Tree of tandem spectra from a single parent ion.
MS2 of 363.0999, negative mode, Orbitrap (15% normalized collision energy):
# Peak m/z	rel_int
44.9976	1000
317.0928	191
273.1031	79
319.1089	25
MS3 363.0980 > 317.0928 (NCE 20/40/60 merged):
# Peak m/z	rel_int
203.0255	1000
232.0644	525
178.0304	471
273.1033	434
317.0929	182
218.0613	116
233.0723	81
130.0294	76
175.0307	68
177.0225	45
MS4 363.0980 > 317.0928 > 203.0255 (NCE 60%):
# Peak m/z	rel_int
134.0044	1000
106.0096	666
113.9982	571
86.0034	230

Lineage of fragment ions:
C17H16FN2O6- -(CH2O2)-> C16H14FN2O4- -(C3H11FO3)-> C13H3N2O-
ADDUCT: [M+HCOO]-
FORMULA: C16H15FN2O4
SMILES: CC1COc2c(C3(N)CC3)c(F)cc3c(=O)c(C(=O)O)cn1c23
NAME: Pazufloxacin
